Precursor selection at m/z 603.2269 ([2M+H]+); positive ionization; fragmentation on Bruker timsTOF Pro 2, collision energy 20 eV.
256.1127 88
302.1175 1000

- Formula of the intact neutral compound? C12H19N3O4S
